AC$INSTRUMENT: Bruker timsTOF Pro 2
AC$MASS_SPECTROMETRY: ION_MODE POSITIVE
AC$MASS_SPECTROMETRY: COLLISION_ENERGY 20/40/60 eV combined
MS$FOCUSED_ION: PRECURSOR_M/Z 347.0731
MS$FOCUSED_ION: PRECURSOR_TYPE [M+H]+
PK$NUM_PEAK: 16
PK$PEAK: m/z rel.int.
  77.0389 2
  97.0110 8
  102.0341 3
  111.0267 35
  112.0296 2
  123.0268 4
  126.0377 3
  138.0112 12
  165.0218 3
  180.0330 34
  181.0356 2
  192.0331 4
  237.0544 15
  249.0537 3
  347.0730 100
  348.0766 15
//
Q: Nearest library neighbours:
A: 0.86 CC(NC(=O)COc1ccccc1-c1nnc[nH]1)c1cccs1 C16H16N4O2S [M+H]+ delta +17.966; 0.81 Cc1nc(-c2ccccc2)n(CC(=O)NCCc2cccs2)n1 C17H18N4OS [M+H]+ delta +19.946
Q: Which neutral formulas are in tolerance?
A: C16H15ClN4OS (+0.9 ppm), C14H20ClN2O2PS (-3.9 ppm), C11H15N4O7P (-5.8 ppm), C9H11F5N6OS (+6.7 ppm), C12H21Cl2FN2O2S (-7.7 ppm); 121 CHNOPSFCl formulas within 10 ppm
Q: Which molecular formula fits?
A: C16H15ClN4OS
Q: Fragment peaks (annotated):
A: 237.0544 C10H10ClN4O+; 180.0330 C8H7ClN3+; 111.0267 C6H7S+
Q: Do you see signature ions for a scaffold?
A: 77.0389 = phenyl
Q: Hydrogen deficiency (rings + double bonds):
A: 11
Q: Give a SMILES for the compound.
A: C(=O)(Cn1ncnc1-c1ccccc1Cl)NCCc1cccs1
